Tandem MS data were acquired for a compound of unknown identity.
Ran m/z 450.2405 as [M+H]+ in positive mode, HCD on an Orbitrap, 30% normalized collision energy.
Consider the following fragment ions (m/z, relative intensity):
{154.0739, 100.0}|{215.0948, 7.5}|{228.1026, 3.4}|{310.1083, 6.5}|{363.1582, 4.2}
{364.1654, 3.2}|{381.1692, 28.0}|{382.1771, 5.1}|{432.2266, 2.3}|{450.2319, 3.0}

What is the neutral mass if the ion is [M+H]+? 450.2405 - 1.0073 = 449.2332 Da.
56 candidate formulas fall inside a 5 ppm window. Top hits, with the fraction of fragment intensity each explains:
C20H37Cl2N5O2 +1.8 ppm, 88%
C19H37ClN5O3P +2.2 ppm, 70%
C19H31N9O2S +2.4 ppm, 94%
C26H31N3O4 +3.9 ppm, 99%
The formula C26H31N3O4 best accounts for the observed fragments, at +3.9 ppm and RDBE 13.
The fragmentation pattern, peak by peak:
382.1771 C21H24N3O4+, loss of C5H8
381.1692 C21H23N3O4+, loss of C5H9
364.1654 C21H22N3O3+, loss of C5H10O
228.1026 C14H14NO2+, loss of C12H18N2O2
215.0948 C13H13NO2+, loss of C13H19N2O2
154.0739 C7H10N2O2+, loss of C19H22NO2
So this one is Asperversiamide H, C26H31N3O4, with SMILES C=CC(C)(C)C1(CC2NC(=O)C3CCCN3C2=O)C(=O)Nc2cc3c(cc21)C=CC(C)(C)O3.
Chemical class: Benzopyrans / 1-benzopyrans
